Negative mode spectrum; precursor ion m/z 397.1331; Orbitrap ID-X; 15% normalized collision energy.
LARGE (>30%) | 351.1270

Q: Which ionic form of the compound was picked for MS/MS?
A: [M+HCOO]-
Q: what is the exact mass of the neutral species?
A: 352.1347
Q: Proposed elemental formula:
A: C16H18F2N4O3
Q: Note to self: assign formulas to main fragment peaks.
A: 351.1270 C16H17F2N4O3-
Q: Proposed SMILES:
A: Cc1c(C(=O)Nc2ccc(OC(F)F)nc2)cnn1C1CCOCC1
